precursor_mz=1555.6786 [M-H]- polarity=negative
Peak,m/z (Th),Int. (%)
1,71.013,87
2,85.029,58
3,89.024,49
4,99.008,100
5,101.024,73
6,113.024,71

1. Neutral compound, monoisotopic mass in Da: 1556.6882
2. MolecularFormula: C71H112O37
3. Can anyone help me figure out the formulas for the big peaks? 113.024 C5H5O3-, 101.024 C4H5O3-, 99.008 C4H3O3-, 89.024 C3H5O3-, 85.029 C4H5O2-, 71.013 C3H3O2-
4. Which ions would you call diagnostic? 113.024 = hexuronic-acid or hexose ring fragment
5. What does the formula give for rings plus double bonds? 16
6. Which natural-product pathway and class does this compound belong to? Terpenoids; Triterpenoids; Oleanane triterpenoids
7. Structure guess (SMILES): OC1C(OC2C(C)OC(OC(=O)C34CCC(C)(C)CC3C3=CCC5C6(C)CCC(OC7OC(C(=O)O)C(O)C(O)C7OC7OC(CO)C(O)C(O)C7O)C(C)(C=O)C6CCC5(C)C3(C)CC4O)C(OC3OC(C)C(OC4OCC(O)C(OC5OC(CO)C(O)C(O)C5O)C4O)C(O)C3O)C2O)OC(C)C(O)C1O
8. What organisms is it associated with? Gypsophila vaccaria
9. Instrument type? Orbitrap ID-X
10. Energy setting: NCE 20/45/60 merged
